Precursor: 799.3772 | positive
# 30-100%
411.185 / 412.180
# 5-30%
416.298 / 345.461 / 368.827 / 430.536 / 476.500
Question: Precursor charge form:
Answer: [2M+Na]+
Question: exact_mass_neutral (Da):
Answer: 388.1933
Question: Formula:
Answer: C20H28N4O2S
Question: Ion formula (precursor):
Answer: C40H56N8NaO4S2+
Question: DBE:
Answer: 9
Question: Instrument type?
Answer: Bruker timsTOF Pro 2
Question: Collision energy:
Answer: 60 eV
Question: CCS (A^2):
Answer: 277.0
